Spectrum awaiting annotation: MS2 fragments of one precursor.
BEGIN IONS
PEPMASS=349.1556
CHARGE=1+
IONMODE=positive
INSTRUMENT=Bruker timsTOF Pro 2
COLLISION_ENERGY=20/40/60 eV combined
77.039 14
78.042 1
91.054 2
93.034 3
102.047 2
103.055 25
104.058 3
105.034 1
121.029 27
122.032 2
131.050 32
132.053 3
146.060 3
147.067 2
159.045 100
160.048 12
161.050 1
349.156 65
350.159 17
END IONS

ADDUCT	[M+H]+
DIAGNOSTIC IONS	77.039 = phenyl
FORMULA	C21H20N2O3
RDBE	13
GROUPS	amide, benzene ring, pyridine, piperidine, alkyne
SMILES	C#CCOc1ccc(C(=O)N2CC3CC(C2)c2cccc(=O)n2C3)cc1
